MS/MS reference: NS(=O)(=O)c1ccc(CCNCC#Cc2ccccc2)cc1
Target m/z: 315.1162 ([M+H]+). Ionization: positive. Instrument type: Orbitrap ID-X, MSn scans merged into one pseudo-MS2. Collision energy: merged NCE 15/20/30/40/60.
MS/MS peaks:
63.0228 19 C5H3+
65.0385 10 C5H5+
75.0228 4 C6H3+
89.0384 22 C7H5+
115.0539 100 C9H7+
315.1163 18 C17H19N2O2S+
